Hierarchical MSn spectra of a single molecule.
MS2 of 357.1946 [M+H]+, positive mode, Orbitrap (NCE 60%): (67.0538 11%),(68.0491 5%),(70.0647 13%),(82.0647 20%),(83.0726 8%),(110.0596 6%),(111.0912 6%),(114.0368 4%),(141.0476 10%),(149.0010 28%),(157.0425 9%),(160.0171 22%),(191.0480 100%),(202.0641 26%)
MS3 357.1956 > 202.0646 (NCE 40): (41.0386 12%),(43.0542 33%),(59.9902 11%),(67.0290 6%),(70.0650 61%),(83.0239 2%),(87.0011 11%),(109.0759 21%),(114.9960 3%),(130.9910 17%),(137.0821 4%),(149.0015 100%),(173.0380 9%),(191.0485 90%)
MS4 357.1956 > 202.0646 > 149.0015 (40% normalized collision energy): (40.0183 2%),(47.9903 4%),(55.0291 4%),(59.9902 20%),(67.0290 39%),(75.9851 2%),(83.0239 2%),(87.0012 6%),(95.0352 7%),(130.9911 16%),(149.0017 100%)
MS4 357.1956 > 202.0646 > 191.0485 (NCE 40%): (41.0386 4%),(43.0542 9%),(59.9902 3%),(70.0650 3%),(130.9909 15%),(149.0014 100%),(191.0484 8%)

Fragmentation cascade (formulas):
C16H29N4O3S+ -(C9H17NO)-> C7H12N3O2S+
- Empirical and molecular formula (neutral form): C16H28N4O3S
- Putative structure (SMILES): CCC(C)NC(=O)C1CCN(S(=O)(=O)c2cn(C(C)C)cn2)CC1
- Record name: N-(BUTAN-2-YL)-1-{[1-(PROPAN-2-YL)-1H-IMIDAZOL-4-YL]SULFONYL}PIPERIDINE-4-CARBOXAMIDE
